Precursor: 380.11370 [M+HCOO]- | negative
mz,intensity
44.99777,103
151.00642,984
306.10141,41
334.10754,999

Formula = C15H18ClN5O2
Smiles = CC1(C)CC(NC(=O)c2ccc(-n3cnnn3)cc2Cl)CCO1
Instrument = Orbitrap ID-X
Collision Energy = NCE 20%
